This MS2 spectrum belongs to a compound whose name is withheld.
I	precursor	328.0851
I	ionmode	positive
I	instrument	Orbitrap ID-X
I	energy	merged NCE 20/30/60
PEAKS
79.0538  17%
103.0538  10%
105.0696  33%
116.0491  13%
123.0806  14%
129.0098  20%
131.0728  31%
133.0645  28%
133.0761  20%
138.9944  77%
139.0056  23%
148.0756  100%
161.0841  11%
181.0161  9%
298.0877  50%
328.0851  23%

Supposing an [M+H]+ ion, M works out to 328.0851 - 1.0073 = 327.0778 Da.
formula_candidates=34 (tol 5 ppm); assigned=C17H14ClN3O2; error=+1.1 ppm; rdbe=12
The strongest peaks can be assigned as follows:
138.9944 C7H4ClO+, loss of C10H11N3O
133.0761 C8H9N2+, loss of C9H6ClNO2
105.0696 C8H9+, loss of C9H6ClN3O2
103.0538 C8H7+, loss of C9H8ClN3O2
79.0538 C6H7+, loss of C11H8ClN3O2
The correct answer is 3-chloro-N-[4-(3,4-dimethylphenyl)-1,2,5-oxadiazol-3-yl]benzamide, C17H14ClN3O2, SMILES c1c(Cl)cccc1C(=O)Nc1nonc1-c1ccc(C)c(C)c1.
